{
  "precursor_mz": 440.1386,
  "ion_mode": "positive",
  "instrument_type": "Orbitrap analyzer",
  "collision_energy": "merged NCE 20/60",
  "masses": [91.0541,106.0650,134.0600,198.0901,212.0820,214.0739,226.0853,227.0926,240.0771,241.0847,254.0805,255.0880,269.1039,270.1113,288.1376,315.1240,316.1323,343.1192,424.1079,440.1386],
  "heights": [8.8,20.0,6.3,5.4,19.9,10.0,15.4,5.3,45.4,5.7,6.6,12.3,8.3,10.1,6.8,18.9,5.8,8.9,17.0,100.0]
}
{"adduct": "[M+H]+", "neutral_mass": "439.1314", "precursor_ion": "C21H22N5O4S+", "fragments": "424.1079 C20H18N5O4S+; 315.1240 C19H15N4O+; 240.0771 C13H10N3O2+; 212.0820 C12H10N3O+; 106.0650 C7H8N+", "diagnostic_ions": "91.0541 = benzyl/tropylium", "formula": "C21H21N5O4S", "rdbe": "14", "groups": "methoxy, aniline nitrogen, sulfonamide, benzene ring, imidazole", "smiles": "n1cc(-c2ccc(OC)c(OC)c2)n2nc(NCc3ccc(S(N)(=O)=O)cc3)ccc12", "name": "IRAK inhibitor 3"}
